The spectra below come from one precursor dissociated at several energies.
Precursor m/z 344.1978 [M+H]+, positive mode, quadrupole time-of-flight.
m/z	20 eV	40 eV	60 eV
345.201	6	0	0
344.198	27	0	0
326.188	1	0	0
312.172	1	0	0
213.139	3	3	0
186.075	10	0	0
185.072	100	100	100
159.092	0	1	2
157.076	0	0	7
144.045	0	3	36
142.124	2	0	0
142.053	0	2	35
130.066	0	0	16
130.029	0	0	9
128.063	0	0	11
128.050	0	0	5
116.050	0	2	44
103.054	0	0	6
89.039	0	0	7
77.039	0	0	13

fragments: 185.072 C11H9N2O+, 142.053 C9H6N2+, 116.050 C8H6N+, 77.039 C6H5+
formula: C19H25N3O3
smiles: COCC1CN(C(=O)c2cn(C)nc2-c2ccccc2)CC(C)(C)O1
